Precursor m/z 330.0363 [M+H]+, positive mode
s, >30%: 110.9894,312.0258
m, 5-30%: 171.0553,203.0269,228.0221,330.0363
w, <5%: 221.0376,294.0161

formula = C15H11N3O2S2
fragments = 312.0258 C15H10N3OS2+; 228.0221 C11H6N3OS+; 203.0269 C10H7N2OS+; 110.9894 C5H3OS+
groups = amide; pyridine; thiophene
smiles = O=C(Nc1cccc(NC(=O)c2cccs2)n1)c1cccs1
instrument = Orbitrap ID-X
collision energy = 30% (normalized)
